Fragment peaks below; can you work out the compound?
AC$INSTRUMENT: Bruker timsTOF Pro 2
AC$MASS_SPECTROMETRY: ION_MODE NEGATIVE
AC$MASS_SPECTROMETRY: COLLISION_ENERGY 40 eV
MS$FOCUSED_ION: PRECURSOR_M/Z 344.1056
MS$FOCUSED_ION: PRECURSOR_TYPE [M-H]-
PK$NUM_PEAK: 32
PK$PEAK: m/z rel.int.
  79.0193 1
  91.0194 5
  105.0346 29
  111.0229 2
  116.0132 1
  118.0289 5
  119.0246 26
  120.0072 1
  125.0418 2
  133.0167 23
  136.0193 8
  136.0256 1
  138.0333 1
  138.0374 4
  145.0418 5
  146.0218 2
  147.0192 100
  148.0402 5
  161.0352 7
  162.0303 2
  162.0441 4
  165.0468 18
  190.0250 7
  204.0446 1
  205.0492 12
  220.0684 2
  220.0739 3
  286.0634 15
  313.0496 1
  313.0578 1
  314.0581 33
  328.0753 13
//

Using [M-H]-, the arithmetic 344.1056 + 1.0073 gives 345.1129 Da for M.
Of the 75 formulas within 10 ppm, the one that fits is C17H16FN3O4 (+1.1 ppm, RDBE 11).
Key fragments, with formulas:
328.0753 C16H11FN3O4-, loss of CH4
314.0581 C15H9FN3O4-, loss of C2H6
286.0634 C14H9FN3O3-, loss of C3H6O
161.0352 C8H5N2O2-, loss of C9H10FNO2
138.0374 C7H5FNO-, loss of C10H10N2O3
118.0289 C7H4NO-, loss of C10H11FN2O3
105.0346 C7H5O-, loss of C10H10FN3O3
91.0194 C6H3O-, loss of C11H12FN3O3
Structural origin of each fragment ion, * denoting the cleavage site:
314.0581 *Oc1ccc(-c2noc(NCc3ccc(O)c(F)c3)n2)cc1O*
138.0374 *NCc1ccc(O)c(F)c1
118.0289 *NCc1ccc(O)c(*)c1
91.0194 *c1ccc(O)c(*)c1
We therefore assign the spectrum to COc1ccc(-c2noc(NCc3ccc(O)c(F)c3)n2)cc1OC, a compound of formula C17H16FN3O4.
